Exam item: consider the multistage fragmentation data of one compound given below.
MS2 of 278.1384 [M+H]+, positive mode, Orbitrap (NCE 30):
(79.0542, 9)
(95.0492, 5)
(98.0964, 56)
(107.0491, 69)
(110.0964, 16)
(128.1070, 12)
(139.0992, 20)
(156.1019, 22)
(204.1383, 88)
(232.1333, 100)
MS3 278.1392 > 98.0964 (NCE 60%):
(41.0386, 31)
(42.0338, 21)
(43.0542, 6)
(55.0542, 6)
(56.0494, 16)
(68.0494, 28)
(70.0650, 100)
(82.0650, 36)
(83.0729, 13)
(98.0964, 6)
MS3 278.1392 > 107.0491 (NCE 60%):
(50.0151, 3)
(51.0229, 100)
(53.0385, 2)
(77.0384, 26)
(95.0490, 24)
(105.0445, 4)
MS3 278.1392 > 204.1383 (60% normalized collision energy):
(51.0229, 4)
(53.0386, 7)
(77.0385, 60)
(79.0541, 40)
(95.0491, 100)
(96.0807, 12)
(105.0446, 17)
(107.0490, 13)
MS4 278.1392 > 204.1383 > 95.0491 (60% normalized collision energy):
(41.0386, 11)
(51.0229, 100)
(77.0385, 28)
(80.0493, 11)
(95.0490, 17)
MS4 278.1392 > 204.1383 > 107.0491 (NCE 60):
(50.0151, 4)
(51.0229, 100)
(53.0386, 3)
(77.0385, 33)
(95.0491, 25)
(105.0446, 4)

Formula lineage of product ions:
C15H20NO4+ -(C9H8O4)-> C6H12N+
C15H20NO4+ -(C8H13NO3)-> C7H7O+
C15H20NO4+ -(C2H2O3)-> C13H18NO+ -(C7H11N)-> C6H7O+
C15H20NO4+ -(C2H2O3)-> C13H18NO+ -(C6H11N)-> C7H7O+
FORMULA: C15H19NO4
SMILES: CC1CCCN(C(=O)COc2ccccc2)C1C(=O)O
NAME: 3-methyl-1-(2-phenoxyacetyl)piperidine-2-carboxylic acid
